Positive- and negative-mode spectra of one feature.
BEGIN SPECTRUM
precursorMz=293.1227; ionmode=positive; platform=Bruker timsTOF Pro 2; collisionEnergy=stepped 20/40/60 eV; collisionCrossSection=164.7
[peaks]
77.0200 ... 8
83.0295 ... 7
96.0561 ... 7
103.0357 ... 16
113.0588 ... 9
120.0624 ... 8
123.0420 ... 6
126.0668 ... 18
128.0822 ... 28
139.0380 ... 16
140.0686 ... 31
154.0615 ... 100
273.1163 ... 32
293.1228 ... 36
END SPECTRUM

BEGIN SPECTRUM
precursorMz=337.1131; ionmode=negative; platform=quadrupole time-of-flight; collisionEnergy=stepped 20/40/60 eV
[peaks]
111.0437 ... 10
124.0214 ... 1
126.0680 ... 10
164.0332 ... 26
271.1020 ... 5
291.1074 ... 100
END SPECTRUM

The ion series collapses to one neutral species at 292.1154 from 293.1227 as [M+H]+; 292.1149 from 337.1131 as [M+HCOO]-.
Formula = C11H15F3N4O2
Fragments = from the [M+H]+ precursor, 273.1163 C11H15F2N4O2+; 154.0615 C6H8N3O2+; 140.0686 C5H9F3N+; 128.0822 C5H10N3O+; 103.0357 C5H5F2+
Smiles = C(NC(=O)Nc1cn(C)nc1OC)C1CC1C(F)(F)F
Name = rac-1-(3-methoxy-1-methyl-1H-pyrazol-4-yl)-3-{[(1R,2R)-2-(trifluoromethyl)cyclopropyl]methyl}urea
